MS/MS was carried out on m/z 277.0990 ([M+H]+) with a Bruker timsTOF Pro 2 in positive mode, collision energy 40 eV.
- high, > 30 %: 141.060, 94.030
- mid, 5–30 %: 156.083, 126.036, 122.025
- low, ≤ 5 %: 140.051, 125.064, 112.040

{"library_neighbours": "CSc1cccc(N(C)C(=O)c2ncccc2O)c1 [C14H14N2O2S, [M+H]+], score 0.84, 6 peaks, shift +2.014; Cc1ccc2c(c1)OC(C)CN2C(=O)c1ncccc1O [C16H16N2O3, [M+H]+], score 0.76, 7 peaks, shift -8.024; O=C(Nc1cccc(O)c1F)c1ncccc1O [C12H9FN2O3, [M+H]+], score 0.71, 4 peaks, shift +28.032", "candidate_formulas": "C11H14F2N2O4 (-1.6 ppm), C14H13FN2O3 (+2.5 ppm), C7H16N8S2 (-8.0 ppm), C9H16N4O4S (+9.0 ppm); 38 CHNOPSFCl formulas within 10 ppm", "formula": "C14H13FN2O3", "smiles": "COc1ccc(N(C)C(=O)c2ncccc2O)cc1F"}
